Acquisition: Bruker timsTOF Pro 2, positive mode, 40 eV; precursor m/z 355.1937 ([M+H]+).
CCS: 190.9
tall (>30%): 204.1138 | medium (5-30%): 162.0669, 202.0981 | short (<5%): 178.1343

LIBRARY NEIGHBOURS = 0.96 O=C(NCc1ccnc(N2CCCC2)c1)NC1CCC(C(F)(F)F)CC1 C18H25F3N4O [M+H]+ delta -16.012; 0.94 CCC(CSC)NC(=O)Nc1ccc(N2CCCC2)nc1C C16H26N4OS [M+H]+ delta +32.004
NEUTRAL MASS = 354.1856
FORMULA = C20H23FN4O
PRECURSOR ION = C20H24FN4O+
FRAGMENTS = 204.1138 C11H14N3O+, 202.0981 C11H12N3O+, 162.0669 C8H8N3O+
SMILES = C1CCN(c2ccc(NC(=O)NC3(c4ccccc4F)CC3)c(C)n2)C1
